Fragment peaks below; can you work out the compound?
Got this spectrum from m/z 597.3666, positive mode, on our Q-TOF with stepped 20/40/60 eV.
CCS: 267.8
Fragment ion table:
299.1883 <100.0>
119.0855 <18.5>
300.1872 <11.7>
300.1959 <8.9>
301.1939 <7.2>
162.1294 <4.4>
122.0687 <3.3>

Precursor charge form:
[2M+H]+
Which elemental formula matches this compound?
C17H22N4O
Index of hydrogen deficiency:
9
Structure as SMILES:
c1(CN(C)C(=O)C2CCc3nncn3C2)cc(C)cc(C)c1
